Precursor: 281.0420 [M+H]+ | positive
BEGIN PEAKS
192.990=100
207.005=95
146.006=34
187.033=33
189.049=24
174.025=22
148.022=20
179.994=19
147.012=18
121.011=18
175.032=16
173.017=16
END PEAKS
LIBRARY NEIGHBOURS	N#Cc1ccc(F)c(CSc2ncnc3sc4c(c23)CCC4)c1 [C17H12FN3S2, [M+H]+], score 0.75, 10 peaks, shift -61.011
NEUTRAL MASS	280.0340
CANDIDATE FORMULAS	C12H12N2O2S2 (+2.5 ppm), C11H17ClO2S2 (-4.0 ppm), C14H13ClO2S (+8.0 ppm); 60 CHNOPSFCl formulas within 10 ppm
FORMULA	C12H12N2O2S2
FRAGMENTS	207.005 C9H7N2S2+; 192.990 C8H5N2S2+; 146.006 C8H4NS+
GROUPS	ester; methoxy; thioether; thiophene; pyrimidine
SMILES	COC(=O)CSc1ncnc2sc3c(c12)CCC3
INSTRUMENT	Bruker timsTOF Pro 2
COLLISION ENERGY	60 eV
CCS	160.4
